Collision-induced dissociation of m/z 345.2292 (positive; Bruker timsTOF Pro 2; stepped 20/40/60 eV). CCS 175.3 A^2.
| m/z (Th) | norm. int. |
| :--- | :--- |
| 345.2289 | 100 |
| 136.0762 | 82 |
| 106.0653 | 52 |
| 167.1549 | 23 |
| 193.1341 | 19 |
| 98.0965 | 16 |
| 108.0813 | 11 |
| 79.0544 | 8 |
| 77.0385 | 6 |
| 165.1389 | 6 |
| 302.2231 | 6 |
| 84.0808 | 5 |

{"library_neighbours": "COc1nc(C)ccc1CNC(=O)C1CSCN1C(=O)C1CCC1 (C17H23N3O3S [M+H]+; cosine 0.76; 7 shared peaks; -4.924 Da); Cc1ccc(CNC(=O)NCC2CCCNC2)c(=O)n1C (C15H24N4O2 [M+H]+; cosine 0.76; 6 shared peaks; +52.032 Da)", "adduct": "[M+H]+", "neutral_mass": "344.2212", "formula": "C19H28N4O2", "diagnostic_ions": "84.0808 = tetrahydropyridinium (piperidine type)", "rdbe": "8", "smiles": "COc1nc(C)ccc1CNC(=O)N1CC2CN3CCCCC3C2C1"}
